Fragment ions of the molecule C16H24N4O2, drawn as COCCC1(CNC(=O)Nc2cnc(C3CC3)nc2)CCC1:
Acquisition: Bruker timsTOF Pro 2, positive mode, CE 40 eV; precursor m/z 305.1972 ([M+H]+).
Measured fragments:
    95.0860 | 5 [C7H11+]
    107.0609 | 3 [C6H7N2+]
    108.0560 | 14 [C5H6N3+]
    109.0762 | 4 [C6H9N2+]
    112.0513 | 2
    134.0353 | 14 [C6H4N3O+]
    136.0873 | 20 [C7H10N3+]
    162.0668 | 100 [C8H8N3O+]
Collision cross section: 180.1
